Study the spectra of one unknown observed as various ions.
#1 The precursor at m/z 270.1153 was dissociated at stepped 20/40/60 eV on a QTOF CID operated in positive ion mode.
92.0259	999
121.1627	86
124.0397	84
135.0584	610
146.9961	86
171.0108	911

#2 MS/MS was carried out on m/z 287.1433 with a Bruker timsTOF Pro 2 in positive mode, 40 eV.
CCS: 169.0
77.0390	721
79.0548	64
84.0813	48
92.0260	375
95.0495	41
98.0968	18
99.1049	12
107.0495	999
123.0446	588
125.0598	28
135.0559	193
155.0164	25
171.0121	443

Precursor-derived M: 286.1346 from 270.1153 as [M+H-NH3]+, 286.1360 from 287.1433 as [M+H]+.
FORMULA	C13H22N2O3S
FRAGMENTS	from the [M+H]+ precursor, 171.0121 C7H7O3S+, 107.0495 C7H7O+, 92.0260 C6H4O+, 79.0548 C6H7+, 77.0390 C6H5+
SMILES	CCC(N)(CC)CNS(=O)(=O)c1ccc(OC)cc1
